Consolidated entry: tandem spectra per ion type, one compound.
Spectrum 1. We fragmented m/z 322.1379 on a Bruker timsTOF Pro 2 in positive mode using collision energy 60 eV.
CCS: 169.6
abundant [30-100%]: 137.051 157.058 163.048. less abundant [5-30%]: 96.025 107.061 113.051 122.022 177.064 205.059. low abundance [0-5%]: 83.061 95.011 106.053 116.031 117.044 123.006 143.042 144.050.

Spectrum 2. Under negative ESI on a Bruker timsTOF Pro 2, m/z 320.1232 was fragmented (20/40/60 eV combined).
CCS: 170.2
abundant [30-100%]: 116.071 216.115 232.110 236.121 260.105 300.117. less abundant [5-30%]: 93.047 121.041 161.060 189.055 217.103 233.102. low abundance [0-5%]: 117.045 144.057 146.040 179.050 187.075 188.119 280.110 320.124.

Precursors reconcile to 321.1306 from 322.1379 as [M+H]+, 321.1305 from 320.1232 as [M-H]-.
Q: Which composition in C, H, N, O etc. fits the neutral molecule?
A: C13H18F3N3O3
Q: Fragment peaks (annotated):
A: from the [M+H]+ precursor, 205.059 C8H8F3N2O+, 163.048 C6H6F3N2+, 157.058 C7H7F2N2+, 137.051 C7H6FN2+, 107.061 C6H7N2+
Q: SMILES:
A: C(=O)(O)C(CCC)NC(=O)CC(c1nccn1C)C(F)(F)F
